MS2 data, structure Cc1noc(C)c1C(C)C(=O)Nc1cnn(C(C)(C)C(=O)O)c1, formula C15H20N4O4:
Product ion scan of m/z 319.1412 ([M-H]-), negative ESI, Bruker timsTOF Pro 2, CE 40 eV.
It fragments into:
m/z | intensity | annotation
80.049 | 0.22 | C5H6N-
81.033 | 0.11 | 
82.066 | 0.09 | C5H8N-
83.049 | 0.41 | 
106.065 | 0.59 | C7H8N-
108.020 | 0.79 | C4H2N3O-
108.045 | 0.19 | C6H6NO-
108.056 | 0.22 | C5H6N3-
109.028 | 0.37 | 
110.024 | 0.11 | 
122.061 | 0.11 | C7H8NO-
123.045 | 0.10 | C7H7O2-
123.057 | 0.11 | C6H7N2O-
124.079 | 1.00 | C7H10NO-
177.054 | 0.07 | 
233.104 | 0.57 | 
Ion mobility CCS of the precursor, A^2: 184.6
